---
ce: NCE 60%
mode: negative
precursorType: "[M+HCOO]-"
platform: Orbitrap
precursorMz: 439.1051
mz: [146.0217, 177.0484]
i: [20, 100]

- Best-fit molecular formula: C18H17F3N4OS
- Main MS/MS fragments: 146.0217 C6H3F3N-
- Please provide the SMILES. n1(CCNC(=O)c2ccc(C(F)(F)F)nc2)nc(C)c(-c2ccsc2)c1C
